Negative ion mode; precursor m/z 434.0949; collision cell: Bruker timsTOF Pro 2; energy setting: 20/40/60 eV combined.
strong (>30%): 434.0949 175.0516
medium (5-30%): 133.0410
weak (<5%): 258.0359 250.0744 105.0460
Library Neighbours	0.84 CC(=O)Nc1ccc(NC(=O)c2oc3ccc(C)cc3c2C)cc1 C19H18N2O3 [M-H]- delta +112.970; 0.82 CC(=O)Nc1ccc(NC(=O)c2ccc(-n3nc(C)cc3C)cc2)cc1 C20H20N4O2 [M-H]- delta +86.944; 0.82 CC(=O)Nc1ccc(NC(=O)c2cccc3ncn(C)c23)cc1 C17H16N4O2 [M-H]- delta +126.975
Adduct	[M-H]-
Formula	C20H22ClN3O4S
Precursor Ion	C20H21ClN3O4S-
Fragments	175.0516 C9H7N2O2-; 133.0410 C7H5N2O-
Name	2-chloro-N-(4-acetamidophenyl)-5-(piperidine-1-sulfonyl)benzamide
Smiles	CC(=O)Nc1ccc(NC(=O)c2cc(S(=O)(=O)N3CCCCC3)ccc2Cl)cc1
